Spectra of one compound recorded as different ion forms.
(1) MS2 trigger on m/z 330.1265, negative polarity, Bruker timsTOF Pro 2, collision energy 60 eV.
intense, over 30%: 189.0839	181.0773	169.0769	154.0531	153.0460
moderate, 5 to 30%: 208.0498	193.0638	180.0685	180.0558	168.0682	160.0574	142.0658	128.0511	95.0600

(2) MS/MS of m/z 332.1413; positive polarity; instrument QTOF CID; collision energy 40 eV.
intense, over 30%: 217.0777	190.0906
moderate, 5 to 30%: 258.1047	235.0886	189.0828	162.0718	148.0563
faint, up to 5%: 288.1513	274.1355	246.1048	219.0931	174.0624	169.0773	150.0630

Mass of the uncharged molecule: 331.1338 from 330.1265 as [M-H]-, 331.1340 from 332.1413 as [M+H]+.
1. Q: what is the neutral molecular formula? C17H18FN3O3
2. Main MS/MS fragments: from the [M+H]+ precursor, 258.1047 C14H13FN3O+; 217.0777 C12H10FN2O+; 190.0906 C11H11FN2+; 189.0828 C11H10FN2+; 148.0563 C9H7FN+
3. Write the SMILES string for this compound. Cc1cc(C)n(-c2ccc(C(=O)N(CC(=O)O)C3CC3)cc2F)n1
4. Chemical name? 2-{N-cyclopropyl-1-[4-(3,5-dimethyl-1H-pyrazol-1-yl)-3-fluorophenyl]formamido}acetic acid
